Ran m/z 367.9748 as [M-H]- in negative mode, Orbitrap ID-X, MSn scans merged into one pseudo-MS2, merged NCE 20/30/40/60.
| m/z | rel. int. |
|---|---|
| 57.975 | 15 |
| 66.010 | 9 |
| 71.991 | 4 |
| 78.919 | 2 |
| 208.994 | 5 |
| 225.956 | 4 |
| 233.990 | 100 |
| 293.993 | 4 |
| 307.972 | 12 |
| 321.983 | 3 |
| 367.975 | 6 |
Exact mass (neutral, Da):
368.9831
State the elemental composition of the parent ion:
C14H11ClN3OS3-
What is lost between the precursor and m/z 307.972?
C2H4S
Q: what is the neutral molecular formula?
C14H12ClN3OS3
Rings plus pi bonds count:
10
In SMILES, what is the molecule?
O=C(CSC1=NCCS1)Nc1nc(-c2ccc(Cl)cc2)cs1
